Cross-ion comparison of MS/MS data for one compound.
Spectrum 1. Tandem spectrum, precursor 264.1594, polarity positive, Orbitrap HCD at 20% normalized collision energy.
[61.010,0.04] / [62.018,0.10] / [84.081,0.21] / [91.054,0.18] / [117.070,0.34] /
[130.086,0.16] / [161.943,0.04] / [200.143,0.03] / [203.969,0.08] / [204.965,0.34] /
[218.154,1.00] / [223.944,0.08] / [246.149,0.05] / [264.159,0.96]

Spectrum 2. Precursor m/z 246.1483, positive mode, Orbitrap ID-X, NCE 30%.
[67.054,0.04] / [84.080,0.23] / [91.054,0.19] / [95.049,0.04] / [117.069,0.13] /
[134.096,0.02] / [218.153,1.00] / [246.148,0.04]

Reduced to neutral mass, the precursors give 263.1521 from 264.1594 as [M+H]+, 263.1516 from 246.1483 as [M+H-H2O]+.
Formula	C15H21NO3
Fragments	from the [M+H]+ precursor, 218.154 C14H20NO+, 130.086 C6H12NO2+, 117.070 C9H9+, 91.054 C7H7+, 84.081 C5H10N+
Smiles	O=C(O)C1(NC(CO)Cc2ccccc2)CCCC1
